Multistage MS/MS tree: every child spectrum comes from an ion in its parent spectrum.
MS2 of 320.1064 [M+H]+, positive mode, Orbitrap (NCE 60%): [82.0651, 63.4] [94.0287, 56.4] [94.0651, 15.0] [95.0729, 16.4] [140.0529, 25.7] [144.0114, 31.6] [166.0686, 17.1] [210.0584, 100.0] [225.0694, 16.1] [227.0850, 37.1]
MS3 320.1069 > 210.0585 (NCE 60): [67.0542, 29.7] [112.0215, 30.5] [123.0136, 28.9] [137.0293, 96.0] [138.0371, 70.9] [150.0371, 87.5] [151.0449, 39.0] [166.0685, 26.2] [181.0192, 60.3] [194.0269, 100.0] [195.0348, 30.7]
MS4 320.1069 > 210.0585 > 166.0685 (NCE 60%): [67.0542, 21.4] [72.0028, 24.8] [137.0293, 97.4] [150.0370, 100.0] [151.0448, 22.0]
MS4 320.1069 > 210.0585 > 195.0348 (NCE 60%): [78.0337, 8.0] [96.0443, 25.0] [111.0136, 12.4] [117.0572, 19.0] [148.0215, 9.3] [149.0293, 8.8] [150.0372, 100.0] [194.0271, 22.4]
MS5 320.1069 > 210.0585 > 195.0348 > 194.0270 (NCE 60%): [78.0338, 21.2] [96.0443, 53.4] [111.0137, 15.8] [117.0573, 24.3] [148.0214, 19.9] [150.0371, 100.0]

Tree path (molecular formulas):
C15H18N3O3S+ -(C5H6N2O)-> C10H12NO2S+ -(CO2)-> C9H12NS+
C15H18N3O3S+ -(C5H6N2O)-> C10H12NO2S+ -(CH3)-> C9H9NO2S+ -(H)-> C9H8NO2S+
Formula: C15H17N3O3S
Smiles: c1ccc(C(=O)N2CCC(c3nc(C)c(C(=O)O)s3)CC2)[nH]1
